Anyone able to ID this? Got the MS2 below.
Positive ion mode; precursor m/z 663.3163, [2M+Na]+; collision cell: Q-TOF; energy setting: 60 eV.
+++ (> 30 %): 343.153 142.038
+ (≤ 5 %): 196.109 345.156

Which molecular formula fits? C19H20N4O. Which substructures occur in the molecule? amide; benzene ring; pyrrolidine; imidazole. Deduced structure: Cc1cc(C)cc(C2CCCN2C(=O)c2nccn3ccnc23)c1.
